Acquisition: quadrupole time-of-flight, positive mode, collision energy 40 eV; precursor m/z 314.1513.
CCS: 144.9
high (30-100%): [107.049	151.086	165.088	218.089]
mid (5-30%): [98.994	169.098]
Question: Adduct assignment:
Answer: [M+H]+
Question: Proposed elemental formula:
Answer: C17H19N3O3
Question: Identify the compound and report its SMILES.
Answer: c12nc(COC)ncc1CN(Cc1ccc(C(=O)O)cc1)CC2
